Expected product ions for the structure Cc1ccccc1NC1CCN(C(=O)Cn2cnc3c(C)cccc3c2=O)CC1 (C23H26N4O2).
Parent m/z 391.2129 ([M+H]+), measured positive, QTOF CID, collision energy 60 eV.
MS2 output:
major, above 30% of base peak	143.0610 144.0451 173.0716
moderate, 5-30%	116.0504
minor, below 5%	120.0813 132.0456 146.0608 89.0397 131.0736
